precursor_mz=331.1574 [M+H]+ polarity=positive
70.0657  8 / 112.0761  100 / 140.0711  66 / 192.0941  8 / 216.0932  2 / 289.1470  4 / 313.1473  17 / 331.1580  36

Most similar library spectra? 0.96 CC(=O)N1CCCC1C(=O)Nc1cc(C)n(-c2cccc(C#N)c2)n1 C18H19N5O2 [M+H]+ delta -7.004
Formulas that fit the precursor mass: C19H23ClN2O (+0.7 ppm), C17H19FN4O2 (+2.8 ppm), C17H22N4OS (-4.0 ppm), C9H23FN6O4S (+4.8 ppm); 50 CHNOPSFCl formulas within 10 ppm
MolecularFormula: C17H19FN4O2
Annotated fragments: 313.1473 C17H18FN4O+, 140.0711 C7H10NO2+, 112.0761 C6H10NO+
Is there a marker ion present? 70.0657 = pyrrolinium (proline/pyrrolidine immonium)
Substructure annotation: amide; benzene ring; pyrrolidine; pyrazole; aryl fluoride
Structure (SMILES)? CC(=O)N1CCCC1C(=O)Nc1cc(C)n(-c2cccc(F)c2)n1
Instrument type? Bruker timsTOF Pro 2
Collision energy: 20 eV
Collision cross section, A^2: 180.5
